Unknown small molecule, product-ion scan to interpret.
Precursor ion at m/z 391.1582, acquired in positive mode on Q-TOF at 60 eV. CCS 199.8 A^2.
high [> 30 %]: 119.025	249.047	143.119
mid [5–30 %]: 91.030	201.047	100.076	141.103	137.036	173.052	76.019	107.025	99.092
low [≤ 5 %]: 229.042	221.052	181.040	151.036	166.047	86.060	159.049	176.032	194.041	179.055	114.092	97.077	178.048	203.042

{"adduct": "[M+H]+", "neutral_mass": "390.1503", "precursor_ion": "C19H21F2N4O3+", "fragments": "249.047 C12H7F2N2O2+, 143.119 C7H15N2O+, 141.103 C7H13N2O+, 100.076 C5H10NO+, 91.030 C5H3N2+", "diagnostic_ions": "100.076 = methylene-morpholinium", "formula": "C19H20F2N4O3", "rdbe": "11", "groups": "tertiary amine; urea; benzene ring; pyridine; piperazine; morpholine; aryl fluoride", "smiles": "O=C(Nc1ccc(Oc2cccc(F)c2F)nc1)N1CCN2CCOCC2C1", "name": "N-[6-(2,3-difluorophenoxy)pyridin-3-yl]-octahydropyrazino[2,1-c][1,4]oxazine-8-carboxamide"}
